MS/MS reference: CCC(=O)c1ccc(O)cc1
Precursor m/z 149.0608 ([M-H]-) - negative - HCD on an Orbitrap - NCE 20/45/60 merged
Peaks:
"MZ","int","Annotation"
"92.026","30","C6H4O-"
"93.034","11","C6H5O-"
"95.013","5",""
"108.021","10",""
"120.021","5","C7H4O2-"
"149.060","100","C9H9O2-"
